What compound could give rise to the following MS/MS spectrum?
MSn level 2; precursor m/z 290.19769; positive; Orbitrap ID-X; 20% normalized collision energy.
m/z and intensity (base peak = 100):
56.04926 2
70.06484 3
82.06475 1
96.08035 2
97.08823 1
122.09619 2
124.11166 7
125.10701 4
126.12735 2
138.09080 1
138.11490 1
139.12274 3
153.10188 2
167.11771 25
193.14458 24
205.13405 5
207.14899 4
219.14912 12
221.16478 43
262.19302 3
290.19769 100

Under [M+H]+, neutral M equals 290.19769 - 1.0073 = 289.1904 Da.
5 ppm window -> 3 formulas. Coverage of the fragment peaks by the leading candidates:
C15H23N5O +0.5 ppm, 98%
C15H31NS2 +2.1 ppm, 12%
C12H24FN5O2 -3.4 ppm, 81%
C15H23N5O accounts for the largest share of fragment intensity and is selected (+0.5 ppm, RDBE 7).
Fragment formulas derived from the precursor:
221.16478 C13H21N2O+, loss of C2H3N3
219.14912 C13H19N2O+, loss of C2H5N3
207.14899 C12H19N2O+, loss of C3H5N3
205.13405 C12H17N2O+, loss of C3H7N3
193.14458 C10H17N4+, loss of C5H7NO
167.11771 C9H15N2O+, loss of C6H9N3
139.12274 C8H15N2+, loss of C7H9N3O
125.10701 C7H13N2+, loss of C8H11N3O
124.11166 C8H14N+, loss of C7H10N4O
Here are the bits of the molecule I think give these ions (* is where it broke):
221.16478 *CC1CCCN(C2CCN(C3CC3)C2=O)C1
219.14912 *CC1CCCN(C2CCN(C3CC3)C2=O)C1
207.14899 *C1CCCN(C2CCN(C3CC3)C2=O)C1
205.13405 *C1CCCN(C2CCN(C3CC3)C2=O)C1
Note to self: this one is O=C1C(N2CCCC(Cn3ccnn3)C2)CCN1C1CC1, C15H23N5O.
